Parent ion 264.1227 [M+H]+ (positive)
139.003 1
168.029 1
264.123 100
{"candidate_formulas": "C14H17NO4 (-1.3 ppm), C9H17F4NO3 (+3.7 ppm), C7H14FN7O3 (+4.6 ppm); 8 CHNOPSFCl formulas within 5 ppm", "formula": "C14H17NO4", "smiles": "C(=O)(O)c1ccc(C(=O)N2CC3CCCCC3C2)o1", "instrument": "Orbitrap ID-X", "collision_energy": "NCE 20%"}
